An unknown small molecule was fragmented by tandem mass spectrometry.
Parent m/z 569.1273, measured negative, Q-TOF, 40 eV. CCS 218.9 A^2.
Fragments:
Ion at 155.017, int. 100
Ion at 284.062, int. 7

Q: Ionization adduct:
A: [2M-H]-
Q: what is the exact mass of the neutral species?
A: 285.0671
Q: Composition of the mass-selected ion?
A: C24H29N2O10S2-
Q: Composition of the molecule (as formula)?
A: C12H15NO5S
Q: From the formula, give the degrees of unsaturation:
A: 6
Q: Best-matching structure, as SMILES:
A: C(C(=O)O)c1cccc(S(=O)(=O)N2CC(C)(O)C2)c1
